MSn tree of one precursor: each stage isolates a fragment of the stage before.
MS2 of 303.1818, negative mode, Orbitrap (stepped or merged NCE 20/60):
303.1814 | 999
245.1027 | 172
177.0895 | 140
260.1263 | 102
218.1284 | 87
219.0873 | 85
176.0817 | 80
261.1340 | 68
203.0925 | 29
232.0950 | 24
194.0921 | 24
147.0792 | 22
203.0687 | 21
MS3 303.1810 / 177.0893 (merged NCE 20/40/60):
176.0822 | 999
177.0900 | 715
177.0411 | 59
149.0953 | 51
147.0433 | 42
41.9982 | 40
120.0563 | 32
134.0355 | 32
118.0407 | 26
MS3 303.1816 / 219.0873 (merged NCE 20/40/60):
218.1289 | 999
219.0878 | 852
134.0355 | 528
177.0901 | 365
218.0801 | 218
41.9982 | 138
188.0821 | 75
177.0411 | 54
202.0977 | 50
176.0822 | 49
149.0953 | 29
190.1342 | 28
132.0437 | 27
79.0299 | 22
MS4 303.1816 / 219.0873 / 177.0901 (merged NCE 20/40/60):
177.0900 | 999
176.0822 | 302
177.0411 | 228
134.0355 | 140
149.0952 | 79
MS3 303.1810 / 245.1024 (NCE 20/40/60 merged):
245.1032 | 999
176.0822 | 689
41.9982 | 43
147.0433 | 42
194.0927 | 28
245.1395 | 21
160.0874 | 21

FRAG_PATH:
C16H23N4O2-, minus C6H12 gives C10H11N4O2-, minus CNO gives C9H11N3O-
Question: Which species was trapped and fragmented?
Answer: [M-H]-
Question: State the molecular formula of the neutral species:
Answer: C16H24N4O2
Question: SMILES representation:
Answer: CCCn1c(=O)c2[nH]c(C3CCCC3)nc2n(CCC)c1=O
